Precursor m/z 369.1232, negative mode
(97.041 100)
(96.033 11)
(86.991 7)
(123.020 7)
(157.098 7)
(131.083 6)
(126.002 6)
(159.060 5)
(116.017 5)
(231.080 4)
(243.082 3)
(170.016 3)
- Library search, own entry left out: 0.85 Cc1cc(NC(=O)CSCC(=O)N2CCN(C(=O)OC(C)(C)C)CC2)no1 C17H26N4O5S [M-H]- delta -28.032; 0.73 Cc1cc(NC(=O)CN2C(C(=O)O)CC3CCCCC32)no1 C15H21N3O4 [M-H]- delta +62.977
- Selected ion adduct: [M-H]-
- MolecularFormula: C15H22N4O5S
- Identify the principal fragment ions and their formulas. 157.098 C7H13N2O2-; 123.020 C5H3N2O2-; 97.041 C4H5N2O-; 96.033 C4H4N2O-; 86.991 C3H3OS-
- Which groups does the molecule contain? amide; methoxy; thioether; piperazine
- Structure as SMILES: COCC(=O)N1CCN(C(=O)CSCC(=O)Nc2cc(C)on2)CC1
- Instrument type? Bruker timsTOF Pro 2
- Collision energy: 40 eV
- CCS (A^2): 184.1
